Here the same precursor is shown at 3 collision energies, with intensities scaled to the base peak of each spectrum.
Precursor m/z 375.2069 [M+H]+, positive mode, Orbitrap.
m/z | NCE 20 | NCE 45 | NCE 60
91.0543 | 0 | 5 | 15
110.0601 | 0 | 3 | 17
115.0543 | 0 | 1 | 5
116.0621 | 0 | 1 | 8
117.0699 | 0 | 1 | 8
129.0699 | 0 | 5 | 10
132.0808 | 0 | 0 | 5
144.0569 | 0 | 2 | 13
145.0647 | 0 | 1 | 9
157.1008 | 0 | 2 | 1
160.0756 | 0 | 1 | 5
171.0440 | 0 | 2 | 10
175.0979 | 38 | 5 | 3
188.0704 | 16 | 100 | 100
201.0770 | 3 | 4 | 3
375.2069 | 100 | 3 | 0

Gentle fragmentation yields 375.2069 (C24H27N2O2+) as the main ion, while stronger fragmentation makes 188.0704 (C11H10NO2+) the main ion.
So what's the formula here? C24H26N2O2. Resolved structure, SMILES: O=C1CCCc2cc(C(=O)N3CC(c4ccccc4)C4CCCC43)ccc2N1.
